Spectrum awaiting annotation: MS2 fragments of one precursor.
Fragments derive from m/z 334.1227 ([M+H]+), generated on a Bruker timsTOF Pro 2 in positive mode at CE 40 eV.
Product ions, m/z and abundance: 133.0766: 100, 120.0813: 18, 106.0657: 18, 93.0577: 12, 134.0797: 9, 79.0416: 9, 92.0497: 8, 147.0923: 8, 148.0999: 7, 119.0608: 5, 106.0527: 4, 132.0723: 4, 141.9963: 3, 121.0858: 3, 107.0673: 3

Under [M+H]+, neutral M equals 334.1227 - 1.0073 = 333.1154 Da.
Considering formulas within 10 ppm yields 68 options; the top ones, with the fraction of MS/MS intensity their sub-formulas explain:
C9H19N9OS2 +0.1 ppm, 99%
C13H20FN3O4S -1.3 ppm, 100%
C16H19N3O3S +2.1 ppm, 100%
C10H20N7O2PS +5.2 ppm, 100%
Fragment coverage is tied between C16H19N3O3S and C13H20FN3O4S; the assignment is C16H19N3O3S (+2.1 ppm, RDBE 9).
Fragment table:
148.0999 C9H12N2+, loss of C7H8NO3S
147.0923 C9H11N2+, loss of C7H9NO3S
133.0766 C8H9N2+, loss of C8H11NO3S
119.0608 C7H7N2+, loss of C9H13NO3S
106.0657 C7H8N+, loss of C9H12N2O3S
106.0527 C6H6N2+, loss of C10H14NO3S
93.0577 C6H7N+, loss of C10H13N2O3S
92.0497 C6H6N+, loss of C10H14N2O3S
79.0416 C5H5N+, loss of C11H15N2O3S
Interpreted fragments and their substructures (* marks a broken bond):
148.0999 *N(Cc1cccnc1)C1CC1
147.0923 *N(Cc1cccnc1)C1CC1
106.0527 *N(*)Cc1cccnc1
93.0577 *Cc1cccnc1
The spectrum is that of N-cyclopropyl-6-ethoxy-N-[(pyridin-3-yl)methyl]pyridine-3-sulfonamide, C16H19N3O3S, SMILES O=S(=O)(c1ccc(OCC)nc1)N(Cc1cccnc1)C1CC1.
